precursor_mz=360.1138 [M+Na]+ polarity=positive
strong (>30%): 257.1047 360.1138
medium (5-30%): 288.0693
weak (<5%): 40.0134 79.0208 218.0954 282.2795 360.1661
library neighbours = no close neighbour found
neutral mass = 337.1249
formula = C19H19N3OS
fragments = 288.0693 C16H13N2NaS+; 257.1047 C16H14N2Na+
groups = amide; thioether; benzene ring; imidazole
smiles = C(Sc1ncc(-c2ccccc2)n1-c1ccccc1C)C(=O)NC
instrument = Orbitrap ID-X
collision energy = stepped or merged NCE 20/30/60
